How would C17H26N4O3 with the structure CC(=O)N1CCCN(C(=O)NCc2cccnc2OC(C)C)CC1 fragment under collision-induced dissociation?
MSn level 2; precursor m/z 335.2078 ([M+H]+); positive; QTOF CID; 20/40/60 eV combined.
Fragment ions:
**Strong (30-100%)** 108.0445 [C6H6NO+] 143.1182 [C7H15N2O+] 293.1610 [C14H21N4O3+]
**Medium (5-30%)** 80.0490 [C5H6N+] 100.0757 [C5H10NO+] 101.1073 [C5H13N2+] 127.0867 [C6H11N2O+] 151.0505 [C7H7N2O2+]
